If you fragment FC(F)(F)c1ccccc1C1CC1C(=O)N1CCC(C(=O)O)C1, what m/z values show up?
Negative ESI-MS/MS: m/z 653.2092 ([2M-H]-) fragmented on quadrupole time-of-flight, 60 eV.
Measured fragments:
major [>30%]: 282.1107 [C15H15F3NO-], 326.1006 [C16H15F3NO3-]
moderate [5-30%]: 114.0567 [C5H8NO2-], 228.0643 [C11H9F3NO-]
minor [<5%]: 208.0573, 222.0925 [C15H12NO-], 296.0906 [C15H13F3NO2-]
